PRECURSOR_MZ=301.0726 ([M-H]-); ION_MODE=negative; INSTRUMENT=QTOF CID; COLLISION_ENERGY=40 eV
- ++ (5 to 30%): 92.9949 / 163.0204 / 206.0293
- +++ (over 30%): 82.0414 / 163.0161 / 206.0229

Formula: C12H10F4N4O
Name: 4-fluoro-N-[(5-methyl-1H-1,2,4-triazol-3-yl)methyl]-3-(trifluoromethyl)benzamide
Smiles: Cc1nc(CNC(=O)c2ccc(F)c(C(F)(F)F)c2)n[nH]1
